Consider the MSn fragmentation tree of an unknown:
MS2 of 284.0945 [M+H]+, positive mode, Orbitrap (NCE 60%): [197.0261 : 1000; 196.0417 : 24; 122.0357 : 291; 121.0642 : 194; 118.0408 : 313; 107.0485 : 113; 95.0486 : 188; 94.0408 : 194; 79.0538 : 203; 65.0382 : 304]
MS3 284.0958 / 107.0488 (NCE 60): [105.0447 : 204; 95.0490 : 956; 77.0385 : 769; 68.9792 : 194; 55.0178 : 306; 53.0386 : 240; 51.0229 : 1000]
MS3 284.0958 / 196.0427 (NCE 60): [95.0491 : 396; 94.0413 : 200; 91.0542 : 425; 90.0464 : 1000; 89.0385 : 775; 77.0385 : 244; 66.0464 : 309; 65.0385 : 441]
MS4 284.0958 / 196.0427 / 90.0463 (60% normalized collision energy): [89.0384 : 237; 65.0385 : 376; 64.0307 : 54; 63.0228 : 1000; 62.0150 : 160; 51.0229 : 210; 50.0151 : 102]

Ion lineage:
C13H18NO4S+, minus C4H8O2 gives C9H10NO2S+, minus C2H4NO2S gives C7H6+
- Elemental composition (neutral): C13H17NO4S
- Give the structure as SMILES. Cc1ccc(C(=O)NC2CCOC2)cc1S(C)(=O)=O
